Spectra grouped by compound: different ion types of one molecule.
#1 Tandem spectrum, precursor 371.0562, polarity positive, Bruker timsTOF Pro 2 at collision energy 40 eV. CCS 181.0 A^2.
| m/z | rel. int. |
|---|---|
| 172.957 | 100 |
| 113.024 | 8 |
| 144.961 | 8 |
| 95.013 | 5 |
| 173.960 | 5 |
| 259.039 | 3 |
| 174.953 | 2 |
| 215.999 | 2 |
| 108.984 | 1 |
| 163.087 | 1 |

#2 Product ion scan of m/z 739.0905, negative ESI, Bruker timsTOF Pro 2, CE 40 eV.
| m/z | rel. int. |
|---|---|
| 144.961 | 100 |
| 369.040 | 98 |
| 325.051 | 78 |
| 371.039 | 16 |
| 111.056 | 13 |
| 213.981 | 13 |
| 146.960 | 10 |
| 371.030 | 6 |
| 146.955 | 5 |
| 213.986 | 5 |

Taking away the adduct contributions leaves 370.0489 from 371.0562 as [M+H]+; 370.0489 from 739.0905 as [2M-H]-.
Molecular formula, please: C16H16Cl2N2O4
Assign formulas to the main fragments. from the [2M-H]- precursor, 144.961 C6H3Cl2-; 111.056 C5H7N2O-
Write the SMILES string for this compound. O=C(c1cccc(Cl)c1Cl)N1CCN(C(=O)C2(C(=O)O)CC2)CC1
Give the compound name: 1-[4-(2,3-dichlorobenzoyl)piperazine-1-carbonyl]cyclopropane-1-carboxylic acid
